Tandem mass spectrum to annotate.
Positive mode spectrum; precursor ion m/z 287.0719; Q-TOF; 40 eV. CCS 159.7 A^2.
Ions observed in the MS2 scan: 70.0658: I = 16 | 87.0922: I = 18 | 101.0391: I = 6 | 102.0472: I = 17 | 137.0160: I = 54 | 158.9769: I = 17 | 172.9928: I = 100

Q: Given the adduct [M+H]+, what is the neutral mass? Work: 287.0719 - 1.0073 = 286.0646 Da.
Mass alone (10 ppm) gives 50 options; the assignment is C13H16Cl2N2O, error +2.3 ppm, RDBE 6.
Diagnostic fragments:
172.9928 C8H7Cl2+, loss of C5H10N2O
158.9769 C7H5Cl2+, loss of C6H12N2O
137.0160 C8H6Cl+, loss of C5H11ClN2O
102.0472 C8H6+, loss of C5H11Cl2N2O
87.0922 C4H11N2+, loss of C9H6Cl2O
These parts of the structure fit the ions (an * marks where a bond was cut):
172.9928 *CCc1cccc(Cl)c1Cl
158.9769 *Cc1cccc(Cl)c1Cl
87.0922 *N1CCC(N)C1
Pretty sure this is NC1CCN(C(=O)CCc2cccc(Cl)c2Cl)C1 - formula checks out as C13H16Cl2N2O.
